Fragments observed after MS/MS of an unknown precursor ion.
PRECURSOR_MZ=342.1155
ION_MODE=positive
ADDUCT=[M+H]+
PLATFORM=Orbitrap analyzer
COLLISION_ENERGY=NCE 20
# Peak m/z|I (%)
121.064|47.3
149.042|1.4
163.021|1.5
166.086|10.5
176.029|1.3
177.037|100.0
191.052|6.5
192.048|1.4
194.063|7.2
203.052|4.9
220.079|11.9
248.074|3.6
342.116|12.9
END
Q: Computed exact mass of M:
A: 341.1086
Q: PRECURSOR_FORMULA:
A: C19H20NO3S+
Q: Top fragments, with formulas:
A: 248.074 C13H14NO2S+; 220.079 C12H14NOS+; 194.063 C10H12NOS+; 177.037 C10H9OS+; 166.086 C9H12NO2+; 121.064 C8H9O+
Q: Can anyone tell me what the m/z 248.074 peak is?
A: C13H14NO2S+
Q: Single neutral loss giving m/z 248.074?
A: C6H6O
Q: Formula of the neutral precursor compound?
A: C19H19NO3S
Q: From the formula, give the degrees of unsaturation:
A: 11
Q: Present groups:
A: amide; benzene ring; furan; thiophene
Q: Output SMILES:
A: CC(Oc1ccccc1)C(=O)NCCc1ccc(-c2ccoc2)s1
